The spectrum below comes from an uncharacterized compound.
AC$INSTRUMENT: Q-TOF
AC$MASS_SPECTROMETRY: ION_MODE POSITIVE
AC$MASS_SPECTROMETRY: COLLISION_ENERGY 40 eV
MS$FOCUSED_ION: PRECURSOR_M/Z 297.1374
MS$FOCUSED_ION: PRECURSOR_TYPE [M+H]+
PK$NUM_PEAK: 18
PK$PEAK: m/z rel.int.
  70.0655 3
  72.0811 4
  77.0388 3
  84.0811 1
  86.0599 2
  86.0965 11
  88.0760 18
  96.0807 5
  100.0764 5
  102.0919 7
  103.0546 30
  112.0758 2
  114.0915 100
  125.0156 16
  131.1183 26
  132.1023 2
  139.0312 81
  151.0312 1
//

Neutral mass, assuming [M+H]+: 297.1374 - 1.0073 = 296.1301 Da.
The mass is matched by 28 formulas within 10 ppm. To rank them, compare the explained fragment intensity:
C15H21ClN2O2 +3.3 ppm, 100%
C14H21N2O3P +3.9 ppm, 100%
C13H17FN4O3 +5.6 ppm, 100%
NOTE: C15H21ClN2O2 and C14H21N2O3P tie on coverage -> reporting C15H21ClN2O2 (+3.3 ppm, RDBE 6)
Working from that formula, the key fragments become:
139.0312 C8H8Cl+, loss of C7H14N2O2
131.1183 C6H15N2O+, loss of C9H7ClO
125.0156 C7H6Cl+, loss of C8H16N2O2; chlorobenzyl
114.0915 C6H12NO+, loss of C9H10ClNO
103.0546 C8H7+, loss of C7H15ClN2O2
102.0919 C5H12NO+, loss of C10H10ClNO
96.0807 C6H10N+, loss of C9H12ClNO2
88.0760 C4H10NO+, loss of C11H12ClNO
86.0965 C5H12N+, loss of C10H10ClNO2
Explained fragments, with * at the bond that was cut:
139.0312 *CCc1cccc(Cl)c1
131.1183 *NCC1CN(C)CCO1
125.0156 *Cc1cccc(Cl)c1
114.0915 *CC1CN(C)CCO1
Hence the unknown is O1CCN(C)CC1CNC(=O)CCc1cccc(Cl)c1, corresponding to C15H21ClN2O2.
